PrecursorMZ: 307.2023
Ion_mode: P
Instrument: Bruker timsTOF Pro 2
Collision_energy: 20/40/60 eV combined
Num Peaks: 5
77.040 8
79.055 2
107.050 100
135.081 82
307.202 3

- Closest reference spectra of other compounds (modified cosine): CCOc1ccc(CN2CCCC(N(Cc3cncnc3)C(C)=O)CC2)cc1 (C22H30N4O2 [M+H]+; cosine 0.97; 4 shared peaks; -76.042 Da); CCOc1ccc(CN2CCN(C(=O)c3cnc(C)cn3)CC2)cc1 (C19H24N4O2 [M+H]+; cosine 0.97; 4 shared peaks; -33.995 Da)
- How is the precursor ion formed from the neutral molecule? [M+H]+
- Chemical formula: C17H26N2O3
- Suggested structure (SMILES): CCOc1ccc(CN2CCN(C(CC)C(=O)O)CC2)cc1
